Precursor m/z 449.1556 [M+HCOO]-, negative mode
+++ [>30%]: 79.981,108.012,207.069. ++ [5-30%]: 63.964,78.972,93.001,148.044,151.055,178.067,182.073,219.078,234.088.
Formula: C21H25FN2O3S. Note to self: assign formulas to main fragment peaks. 178.067 C13H8N-; 148.044 C5H10NO2S-; 108.012 C2H6NO2S-; 93.001 C2H5O2S-; 79.981 H2NO2S-; 78.972 HNO2S-; 63.964 O2S-. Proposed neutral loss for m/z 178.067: C9H18FNO5S. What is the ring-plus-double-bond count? 10. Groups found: amide; sulfonamide; benzene ring; piperidine; aryl fluoride. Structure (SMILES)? CCS(=O)(=O)N1CCC(C(=O)NCc2ccc(-c3ccccc3)cc2F)CC1. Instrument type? Bruker timsTOF Pro 2. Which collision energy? 60 eV. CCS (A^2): 214.3.
